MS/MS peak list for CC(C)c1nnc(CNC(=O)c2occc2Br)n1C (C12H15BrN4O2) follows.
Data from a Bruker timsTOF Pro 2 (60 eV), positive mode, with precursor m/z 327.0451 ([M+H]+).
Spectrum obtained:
| M/Z | rel_int | Ion |
| --- | --- | --- |
| 84.081 | 117 |  |
| 94.065 | 133 |  |
| 95.073 | 51 |  |
| 110.072 | 221 | C5H8N3+ |
| 111.078 | 188 |  |
| 116.934 | 257 | C3H2Br+ |
| 126.103 | 158 | C6H12N3+ |
| 128.934 | 55 | C4H2Br+ |
| 138.103 | 90 | C7H12N3+ |
| 139.098 | 50 | C6H11N4+ |
| 144.929 | 73 | C4H2BrO+ |
| 172.924 | 999 | C5H2BrO2+ |
